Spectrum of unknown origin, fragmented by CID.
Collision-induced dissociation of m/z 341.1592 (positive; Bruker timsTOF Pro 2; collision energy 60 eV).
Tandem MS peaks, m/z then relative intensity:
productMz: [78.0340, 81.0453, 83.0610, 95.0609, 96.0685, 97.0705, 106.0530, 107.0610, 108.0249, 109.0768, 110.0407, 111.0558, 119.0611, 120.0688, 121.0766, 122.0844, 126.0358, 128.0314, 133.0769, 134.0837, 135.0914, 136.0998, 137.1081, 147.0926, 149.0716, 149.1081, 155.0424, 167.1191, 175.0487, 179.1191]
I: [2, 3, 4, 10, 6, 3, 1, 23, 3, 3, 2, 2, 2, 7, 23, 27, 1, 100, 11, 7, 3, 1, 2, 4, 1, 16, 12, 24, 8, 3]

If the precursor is [M+H]+, then M = 341.1592 - 1.0073 = 340.1519 Da.
formula_candidates=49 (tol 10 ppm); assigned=C16H19F3N4O; error=+2.4 ppm; rdbe=8
Explained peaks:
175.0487 C7H6F3N2+, loss of C9H14N2O
167.1191 C9H15N2O+, loss of C7H5F3N2
134.0837 C8H10N2+, loss of C8H10F3N2O
122.0844 C7H10N2+, loss of C9H10F3N2O
121.0766 C7H9N2+, loss of C9H11F3N2O
96.0685 C5H8N2+, loss of C11H12F3N2O
95.0609 C5H7N2+, loss of C11H13F3N2O
Compound: Cn1ccnc1C1OCCCC1CNc1ncccc1C(F)(F)F; Formula: C16H19F3N4O
